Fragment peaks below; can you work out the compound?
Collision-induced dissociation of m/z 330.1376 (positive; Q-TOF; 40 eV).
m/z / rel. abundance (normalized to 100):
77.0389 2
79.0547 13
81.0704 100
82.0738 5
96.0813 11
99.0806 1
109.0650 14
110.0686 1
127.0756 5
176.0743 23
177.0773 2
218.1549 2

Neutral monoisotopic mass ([M+H]+): 330.1376 - 1.0073 = 329.1303 Da
formula_candidates=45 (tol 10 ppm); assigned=C15H23NO5S; error=+1.9 ppm; rdbe=5
Assigned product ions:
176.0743 C7H14NO2S+, loss of C8H10O3
109.0650 C7H9O+, loss of C8H15NO4S
96.0813 C6H10N+, loss of C9H14O5S
81.0704 C6H9+, loss of C9H15NO5S
79.0547 C6H7+, loss of C9H17NO5S
Conclusion: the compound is C=CCN(C(=O)C1CCC(C(=O)O)CC1)C1CCS(=O)(=O)C1, formula C15H23NO5S.
